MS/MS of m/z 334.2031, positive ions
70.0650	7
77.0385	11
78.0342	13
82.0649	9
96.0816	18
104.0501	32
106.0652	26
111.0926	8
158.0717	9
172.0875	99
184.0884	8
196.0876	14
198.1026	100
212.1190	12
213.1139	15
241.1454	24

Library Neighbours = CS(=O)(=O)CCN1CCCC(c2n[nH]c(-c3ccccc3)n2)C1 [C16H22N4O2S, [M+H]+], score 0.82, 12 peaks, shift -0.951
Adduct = [M+H]+
Formula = C20H23N5
Fragments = 241.1454 C14H17N4+, 213.1139 C12H13N4+, 198.1026 C12H12N3+, 196.0876 C12H10N3+, 172.0875 C10H10N3+, 106.0652 C7H8N+, 104.0501 C7H6N+, 96.0816 C6H10N+
Smiles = c1ccc(-c2nc(C3CCCN(CCc4cccnc4)C3)n[nH]2)cc1
Instrument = Bruker timsTOF Pro 2
Collision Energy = 60 eV
Ccs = 178.2
